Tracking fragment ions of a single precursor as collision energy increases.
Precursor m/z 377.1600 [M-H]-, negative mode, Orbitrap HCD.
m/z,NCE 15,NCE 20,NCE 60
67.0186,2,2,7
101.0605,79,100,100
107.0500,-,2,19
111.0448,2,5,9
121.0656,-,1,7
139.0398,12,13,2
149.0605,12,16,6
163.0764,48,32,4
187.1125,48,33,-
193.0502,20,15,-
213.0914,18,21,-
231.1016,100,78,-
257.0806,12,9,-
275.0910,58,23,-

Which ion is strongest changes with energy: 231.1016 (C14H15O3-) at the low end, 101.0605 (C5H9O2-) at the high end.
Question: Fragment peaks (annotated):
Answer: 275.0910 C15H15O5-, 257.0806 C15H13O4-, 231.1016 C14H15O3-, 213.0914 C14H13O2-, 193.0502 C10H9O4-, 187.1125 C13H15O-, 163.0764 C10H11O2-, 149.0605 C9H9O2-
Question: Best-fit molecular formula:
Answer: C20H26O7
Question: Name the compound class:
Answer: Prenol lipids / Terpene lactones
Question: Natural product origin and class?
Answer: Terpenoids / Sesquiterpenoids
Question: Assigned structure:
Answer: C=C1C(=O)OC2C1CC(=O)C(C)C(O)(C(=O)C=CC)C2OC(=O)C(C)CC
Question: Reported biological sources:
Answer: Ratibida columnifera
